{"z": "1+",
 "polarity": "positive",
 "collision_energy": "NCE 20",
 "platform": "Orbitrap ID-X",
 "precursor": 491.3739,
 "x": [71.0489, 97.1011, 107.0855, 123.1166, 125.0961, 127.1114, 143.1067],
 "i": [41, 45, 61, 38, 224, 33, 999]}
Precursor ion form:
[M+H]+
MolecularFormula:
C30H50O5
Determine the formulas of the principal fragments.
143.1067 C8H15O2+; 127.1114 C8H15O+; 125.0961 C8H13O+; 123.1166 C9H15+; 107.0855 C8H11+; 97.1011 C7H13+; 71.0489 C4H7O+
What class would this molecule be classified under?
Terpene glycosides
Functional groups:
alcohol, steroid-type tetracycle
Suggested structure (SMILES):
CC(C)(O)C1CCC(C)(C2C(O)CC3(C)C4CC(O)C5C(C)(C)C(O)CCC56CC46CCC23C)O1
What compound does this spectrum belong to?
Cycloastragenol
From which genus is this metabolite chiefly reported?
Astragalus
